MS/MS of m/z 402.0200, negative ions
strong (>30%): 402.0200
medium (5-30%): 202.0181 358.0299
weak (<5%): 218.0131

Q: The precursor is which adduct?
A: [M-H]-
Q: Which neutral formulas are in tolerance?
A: C9H11F6N3O6S (0.0 ppm), C11H10ClN7O8 (-1.6 ppm), C19H14ClNO5S (-2.1 ppm), C13H13ClF3NO8 (-2.2 ppm), C20H9N3O5S (+2.4 ppm); 114 CHNOPSFCl formulas within 5 ppm
Q: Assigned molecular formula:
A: C19H14ClNO5S
Q: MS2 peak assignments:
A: 358.0299 C18H13ClNO3S-; 202.0181 C7H8NO4S-
Q: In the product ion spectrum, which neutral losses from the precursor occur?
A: CO2 (carbon dioxide) to 358.0299
Q: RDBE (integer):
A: 13
Q: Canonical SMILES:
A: O=C(O)c1cccc(NS(=O)(=O)c2ccc(Oc3ccccc3Cl)cc2)c1
Q: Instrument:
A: Orbitrap ID-X
Q: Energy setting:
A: 20% (normalized)
